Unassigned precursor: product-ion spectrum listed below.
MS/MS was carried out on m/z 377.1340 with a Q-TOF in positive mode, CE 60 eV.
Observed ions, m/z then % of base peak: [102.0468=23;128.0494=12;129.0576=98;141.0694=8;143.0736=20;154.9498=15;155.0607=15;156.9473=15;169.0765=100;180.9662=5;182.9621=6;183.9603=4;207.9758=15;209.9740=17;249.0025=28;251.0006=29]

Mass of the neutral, [M+H]+ basis: 377.1340 - 1.0073 = 376.1267 Da
Elemental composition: C18H25BrN4, +1.2 ppm, RDBE 8.
Sub-formulas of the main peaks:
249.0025 C11H10BrN2+, loss of C7H16N2
169.0765 C11H9N2+, loss of C7H17BrN2
155.0607 C10H7N2+, loss of C8H19BrN2
154.9498 C6H4Br+, loss of C12H22N4
Rough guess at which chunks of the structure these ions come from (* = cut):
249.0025 *Cc1cn(-c2ccc(Br)cc2)nc1C
169.0765 *Cc1cn(-c2ccc(*)cc2)nc1C
155.0607 *c1ccc(-n2cc(*)c(C)n2)cc1
154.9498 *c1ccc(Br)cc1
Top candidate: [(1-{[1-(4-bromophenyl)-3-methyl-1H-pyrazol-4-yl]methyl}piperidin-3-yl)methyl](methyl)amine, C18H25BrN4, SMILES CNCC1CCCN(Cc2cn(-c3ccc(Br)cc3)nc2C)C1
